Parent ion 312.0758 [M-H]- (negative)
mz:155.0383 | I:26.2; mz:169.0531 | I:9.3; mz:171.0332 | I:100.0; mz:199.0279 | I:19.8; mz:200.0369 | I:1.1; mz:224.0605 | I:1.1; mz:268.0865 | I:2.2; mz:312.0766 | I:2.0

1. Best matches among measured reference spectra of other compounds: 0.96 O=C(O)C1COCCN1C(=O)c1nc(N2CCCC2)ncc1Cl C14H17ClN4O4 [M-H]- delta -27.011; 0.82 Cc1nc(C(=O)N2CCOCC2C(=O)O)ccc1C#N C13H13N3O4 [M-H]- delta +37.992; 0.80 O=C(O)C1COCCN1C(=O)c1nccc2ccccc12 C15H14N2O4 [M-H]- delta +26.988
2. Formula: C13H16ClN3O4
3. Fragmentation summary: 171.0332 C7H8ClN2O-; 155.0383 C7H8ClN2-
4. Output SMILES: CC(C)c1ncc(Cl)c(C(=O)N2CCOCC2C(=O)O)n1
5. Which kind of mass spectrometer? Bruker timsTOF Pro 2
6. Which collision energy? 20 eV
7. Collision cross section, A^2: 242.1
